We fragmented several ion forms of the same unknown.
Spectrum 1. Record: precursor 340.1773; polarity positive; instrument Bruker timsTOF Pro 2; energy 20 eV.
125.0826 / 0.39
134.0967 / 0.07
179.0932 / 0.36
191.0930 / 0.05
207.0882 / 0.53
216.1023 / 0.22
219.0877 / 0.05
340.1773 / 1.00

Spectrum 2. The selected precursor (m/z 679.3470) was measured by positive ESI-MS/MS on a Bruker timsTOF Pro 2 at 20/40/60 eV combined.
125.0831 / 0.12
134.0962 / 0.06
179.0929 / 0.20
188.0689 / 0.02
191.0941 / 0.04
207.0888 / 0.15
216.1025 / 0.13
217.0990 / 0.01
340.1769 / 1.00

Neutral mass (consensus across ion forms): 339.1700 from 340.1773 as [M+H]+, 339.1699 from 679.3470 as [2M+H]+
Question: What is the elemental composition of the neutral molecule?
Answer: C18H21N5O2
Question: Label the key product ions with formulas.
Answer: from the [2M+H]+ precursor, 340.1769 C18H22N5O2+, 216.1025 C13H14NO2+, 207.0888 C9H11N4O2+, 179.0929 C8H11N4O+, 125.0831 C5H9N4+
Question: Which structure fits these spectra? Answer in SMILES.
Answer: CCc1cccc(N2CC(C(=O)N3CCCn4ncnc43)CC2=O)c1
Question: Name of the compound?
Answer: 1-(3-ethylphenyl)-4-{4H,5H,6H,7H-[1,2,4]triazolo[1,5-a]pyrimidine-4-carbonyl}pyrrolidin-2-one
